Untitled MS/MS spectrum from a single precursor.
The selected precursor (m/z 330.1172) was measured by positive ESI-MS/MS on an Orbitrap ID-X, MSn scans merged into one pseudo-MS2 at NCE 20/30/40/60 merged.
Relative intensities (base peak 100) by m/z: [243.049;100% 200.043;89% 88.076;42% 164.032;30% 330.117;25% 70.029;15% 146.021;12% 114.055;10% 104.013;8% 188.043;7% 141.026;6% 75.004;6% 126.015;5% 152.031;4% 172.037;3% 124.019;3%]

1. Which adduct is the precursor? [M+H]+
2. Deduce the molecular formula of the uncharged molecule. C13H14F3N5O2
3. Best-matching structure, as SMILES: O=C(NCc1nnc2cc(C(F)(F)F)ccn12)N1CCOCC1
